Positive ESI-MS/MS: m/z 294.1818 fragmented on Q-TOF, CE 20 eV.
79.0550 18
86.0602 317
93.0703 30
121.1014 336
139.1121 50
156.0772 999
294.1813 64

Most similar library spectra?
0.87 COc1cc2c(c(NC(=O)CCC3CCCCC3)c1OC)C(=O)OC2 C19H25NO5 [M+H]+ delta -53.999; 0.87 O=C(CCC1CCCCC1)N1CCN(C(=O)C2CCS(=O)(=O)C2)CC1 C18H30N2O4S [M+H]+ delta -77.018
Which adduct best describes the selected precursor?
[M+H]+
Formulas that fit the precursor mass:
C12H24FN3O4 (-1.9 ppm), C15H23N3O3 (+2.0 ppm), C9H24N7O2P (+5.5 ppm), C15H23F4N (-7.3 ppm), C12H27N3O3S (-9.5 ppm); 13 CHNOPSFCl formulas within 10 ppm
Neutral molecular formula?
C15H23N3O3
Total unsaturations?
6
Which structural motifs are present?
amide, morpholine
In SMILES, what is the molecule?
C1CN(C(=O)CCC2CCCCC2)C(c2ncon2)CO1
